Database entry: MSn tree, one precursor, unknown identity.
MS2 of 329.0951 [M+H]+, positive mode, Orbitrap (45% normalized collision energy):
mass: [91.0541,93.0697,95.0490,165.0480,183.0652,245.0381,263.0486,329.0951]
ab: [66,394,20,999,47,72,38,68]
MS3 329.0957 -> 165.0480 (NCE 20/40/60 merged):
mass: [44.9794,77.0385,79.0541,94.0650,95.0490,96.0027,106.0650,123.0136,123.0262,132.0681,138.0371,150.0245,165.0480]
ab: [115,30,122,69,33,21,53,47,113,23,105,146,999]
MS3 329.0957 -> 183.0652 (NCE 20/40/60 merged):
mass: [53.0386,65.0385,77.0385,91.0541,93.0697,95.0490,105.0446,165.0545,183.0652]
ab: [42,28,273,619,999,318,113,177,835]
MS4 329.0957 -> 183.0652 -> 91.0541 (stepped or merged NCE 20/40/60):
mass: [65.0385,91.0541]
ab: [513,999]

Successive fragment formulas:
C17H17N2O3S+ -(C9H8O3)-> C8H9N2S+
FORMULA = C17H16N2O3S
SMILES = Cc1ccc2nc(NC(=O)C3C4CC5OC(=O)C3C5C4)sc2c1
